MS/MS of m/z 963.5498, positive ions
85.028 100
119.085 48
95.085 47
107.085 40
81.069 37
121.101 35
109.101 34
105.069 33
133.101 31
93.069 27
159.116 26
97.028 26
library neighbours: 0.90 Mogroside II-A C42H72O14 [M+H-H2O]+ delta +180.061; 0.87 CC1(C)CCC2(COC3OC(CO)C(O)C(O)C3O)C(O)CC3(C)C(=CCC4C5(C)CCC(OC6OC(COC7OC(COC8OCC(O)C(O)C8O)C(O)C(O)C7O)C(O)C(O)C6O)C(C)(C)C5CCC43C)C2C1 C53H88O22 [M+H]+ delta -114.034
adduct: [M+H]+
formula: C48H82O19
fragments: 97.028 C5H5O2+; 85.028 C4H5O2+
class: Lipids and lipid-like molecules > Steroids and steroid derivatives > Steroidal glycosides
groups: alcohol, glycoside, steroid-type tetracycle
name: Mogroside III
smiles: CC(CCC(OC1OC(COC2OC(CO)C(O)C(O)C2O)C(O)C(O)C1O)C(C)(C)O)C1CCC2(C)C3CC=C4C(CCC(OC5OC(CO)C(O)C(O)C5O)C4(C)C)C3(C)C(O)CC12C
reported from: Siraitia grosvenorii
instrument: Orbitrap ID-X
collision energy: 60% (normalized)
